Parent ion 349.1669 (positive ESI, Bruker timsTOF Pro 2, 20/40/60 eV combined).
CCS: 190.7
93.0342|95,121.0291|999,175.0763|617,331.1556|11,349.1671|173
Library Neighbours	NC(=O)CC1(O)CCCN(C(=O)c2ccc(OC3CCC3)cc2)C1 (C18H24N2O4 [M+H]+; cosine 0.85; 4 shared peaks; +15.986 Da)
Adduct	[M+H]+
Neutral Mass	348.1586
Candidate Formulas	C17H21FN4O3 (-0.4 ppm), C20H20N4O2 (+2.9 ppm), C13H17FN10O (+7.3 ppm); 60 CHNOPSFCl formulas within 10 ppm
Formula	C20H20N4O2
Precursor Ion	C20H21N4O2+
Smiles	Cn1cnnc1-c1ccccc1NC(=O)c1ccc(OCC2CC2)cc1
